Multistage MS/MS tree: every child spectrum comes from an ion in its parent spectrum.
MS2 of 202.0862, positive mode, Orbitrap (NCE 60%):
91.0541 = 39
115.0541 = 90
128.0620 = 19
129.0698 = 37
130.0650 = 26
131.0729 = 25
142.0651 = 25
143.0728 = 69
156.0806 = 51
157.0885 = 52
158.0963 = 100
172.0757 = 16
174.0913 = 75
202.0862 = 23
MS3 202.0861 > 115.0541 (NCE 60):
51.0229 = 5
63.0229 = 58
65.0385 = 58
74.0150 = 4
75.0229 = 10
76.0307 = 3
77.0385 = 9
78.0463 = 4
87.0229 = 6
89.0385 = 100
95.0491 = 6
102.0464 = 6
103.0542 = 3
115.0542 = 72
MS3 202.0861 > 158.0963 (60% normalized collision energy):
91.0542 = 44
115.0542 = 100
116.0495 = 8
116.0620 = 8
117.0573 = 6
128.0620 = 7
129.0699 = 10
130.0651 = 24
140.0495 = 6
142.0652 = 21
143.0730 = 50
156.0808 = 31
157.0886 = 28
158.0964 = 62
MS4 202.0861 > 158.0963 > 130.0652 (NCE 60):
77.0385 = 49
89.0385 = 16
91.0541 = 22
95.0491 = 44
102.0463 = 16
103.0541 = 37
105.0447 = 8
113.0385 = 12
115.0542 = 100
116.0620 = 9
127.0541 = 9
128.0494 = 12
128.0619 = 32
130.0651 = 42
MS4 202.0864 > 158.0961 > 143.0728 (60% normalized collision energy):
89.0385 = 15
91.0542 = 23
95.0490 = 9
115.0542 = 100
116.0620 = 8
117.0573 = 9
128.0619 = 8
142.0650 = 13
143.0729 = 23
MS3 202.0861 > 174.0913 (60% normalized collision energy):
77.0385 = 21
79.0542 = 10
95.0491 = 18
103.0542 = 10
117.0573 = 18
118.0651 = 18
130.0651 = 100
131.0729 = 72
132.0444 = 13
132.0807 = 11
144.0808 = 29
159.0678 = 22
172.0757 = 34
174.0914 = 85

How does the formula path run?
C12H12NO2+ -(CO2)-> C11H12N+ -(C2H4)-> C9H8N+
C12H12NO2+ -(CO2)-> C11H12N+ -(CH3)-> C10H9N+
C12H12NO2+ -(CO)-> C11H12NO+
Precursor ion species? [M+H]+. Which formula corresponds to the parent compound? C12H11NO2. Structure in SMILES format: Cc1nc2ccccc2c(C(=O)O)c1C.
